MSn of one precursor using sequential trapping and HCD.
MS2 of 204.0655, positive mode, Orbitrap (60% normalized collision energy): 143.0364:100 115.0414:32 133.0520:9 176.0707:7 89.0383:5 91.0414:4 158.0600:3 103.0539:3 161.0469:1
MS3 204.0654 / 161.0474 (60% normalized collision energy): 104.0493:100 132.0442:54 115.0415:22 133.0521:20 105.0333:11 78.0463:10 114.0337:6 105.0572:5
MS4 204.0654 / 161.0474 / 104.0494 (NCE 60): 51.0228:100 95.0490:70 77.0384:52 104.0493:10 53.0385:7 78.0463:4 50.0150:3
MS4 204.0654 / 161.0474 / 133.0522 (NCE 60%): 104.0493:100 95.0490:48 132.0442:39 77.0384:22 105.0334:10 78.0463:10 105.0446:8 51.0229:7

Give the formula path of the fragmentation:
C11H10NO3+, minus C2H3O gives C9H7NO2+, minus CO gives C8H7NO+
- Precursor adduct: [M+H]+
- From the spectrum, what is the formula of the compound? C11H9NO3
- Output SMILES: COc1nc(C(=O)O)cc2ccccc12
